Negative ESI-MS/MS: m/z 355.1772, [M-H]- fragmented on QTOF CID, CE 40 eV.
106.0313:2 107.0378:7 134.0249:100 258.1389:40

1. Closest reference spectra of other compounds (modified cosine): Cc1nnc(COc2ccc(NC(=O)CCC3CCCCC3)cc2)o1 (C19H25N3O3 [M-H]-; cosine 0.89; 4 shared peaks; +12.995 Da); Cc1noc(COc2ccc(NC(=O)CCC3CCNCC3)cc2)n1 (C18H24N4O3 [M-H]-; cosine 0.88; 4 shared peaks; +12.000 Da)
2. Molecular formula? C19H24N4O3
3. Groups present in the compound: amide; secondary amine; benzene ring; piperidine; pyrrolidine
4. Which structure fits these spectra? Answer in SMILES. Cc1noc(COc2ccc(NC(=O)CC3CC4CCC(C3)N4)cc2)n1
